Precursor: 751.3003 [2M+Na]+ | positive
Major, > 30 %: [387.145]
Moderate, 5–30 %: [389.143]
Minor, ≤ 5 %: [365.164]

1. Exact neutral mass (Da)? 364.1554
2. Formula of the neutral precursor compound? C19H25ClN2O3
3. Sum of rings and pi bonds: 8
4. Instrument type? Bruker timsTOF Pro 2
5. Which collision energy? 20 eV
6. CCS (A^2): 253.9
